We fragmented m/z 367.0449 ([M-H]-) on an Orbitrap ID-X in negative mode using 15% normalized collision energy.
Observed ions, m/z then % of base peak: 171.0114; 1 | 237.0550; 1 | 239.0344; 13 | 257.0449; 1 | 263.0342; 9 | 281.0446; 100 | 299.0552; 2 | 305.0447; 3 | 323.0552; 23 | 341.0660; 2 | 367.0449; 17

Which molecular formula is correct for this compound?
C19H12O8
Substructures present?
carboxylic acid; ester; ketone; benzene ring
Any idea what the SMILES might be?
CC(=O)Oc1cccc2c1C(=O)c1c(OC(C)=O)cc(C(=O)O)cc1C2=O
Substance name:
Diacerein
